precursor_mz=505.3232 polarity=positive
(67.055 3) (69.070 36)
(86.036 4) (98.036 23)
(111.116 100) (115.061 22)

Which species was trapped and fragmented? [2M+H]+. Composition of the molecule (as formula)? C12H20N4O2. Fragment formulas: 115.061 C3H7N4O+; 111.116 C8H15+; 98.036 C3H4N3O+; 86.036 C2H4N3O+; 69.070 C5H9+. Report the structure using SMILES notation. CC1(C(=O)NCc2nnc(N)o2)CCCCCC1. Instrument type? Bruker timsTOF Pro 2. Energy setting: 60 eV. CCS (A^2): 230.7.
